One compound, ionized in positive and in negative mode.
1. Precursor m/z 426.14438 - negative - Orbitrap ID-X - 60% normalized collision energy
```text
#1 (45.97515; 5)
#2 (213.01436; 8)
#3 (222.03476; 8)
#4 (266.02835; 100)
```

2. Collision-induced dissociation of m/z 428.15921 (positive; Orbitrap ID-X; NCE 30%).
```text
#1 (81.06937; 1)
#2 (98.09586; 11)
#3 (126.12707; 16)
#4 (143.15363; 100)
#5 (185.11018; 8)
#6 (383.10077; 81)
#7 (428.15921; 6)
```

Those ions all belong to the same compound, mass 427.1517 from 426.14438 as [M-H]-; 427.1519 from 428.15921 as [M+H]+.
FORMULA: C18H23F6N3S
FRAGMENTS: from the [M+H]+ precursor, 383.10077 C16H17F6N2S+; 185.11018 C9H17N2S+; 143.15363 C8H19N2+; 126.12707 C8H16N+; 98.09586 C6H12N+
SMILES: CN(C)C1CCCCC1NC(=S)NCc1cc(C(F)(F)F)cc(C(F)(F)F)c1
